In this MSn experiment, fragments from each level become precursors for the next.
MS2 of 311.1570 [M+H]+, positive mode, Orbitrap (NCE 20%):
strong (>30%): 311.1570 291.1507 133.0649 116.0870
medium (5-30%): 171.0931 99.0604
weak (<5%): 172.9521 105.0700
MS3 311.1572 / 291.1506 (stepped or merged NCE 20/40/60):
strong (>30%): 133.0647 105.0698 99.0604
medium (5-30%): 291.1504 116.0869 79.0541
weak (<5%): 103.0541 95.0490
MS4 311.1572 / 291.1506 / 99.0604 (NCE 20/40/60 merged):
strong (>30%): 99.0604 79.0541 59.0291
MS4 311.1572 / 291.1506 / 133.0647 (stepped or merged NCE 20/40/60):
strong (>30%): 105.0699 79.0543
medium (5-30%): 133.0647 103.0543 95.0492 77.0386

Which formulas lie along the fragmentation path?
C16H21F2N2O2+, minus FH gives C16H20FN2O2+, minus C10H12N2O2 gives C6H8F+
C16H21F2N2O2+, minus FH gives C16H20FN2O2+, minus C7H11FN2O gives C9H9O+
Q: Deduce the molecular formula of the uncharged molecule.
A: C16H20F2N2O2
Q: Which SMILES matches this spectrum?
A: O=C(NCc1ccc2c(c1)COC2)NC1CCC(F)(F)CC1
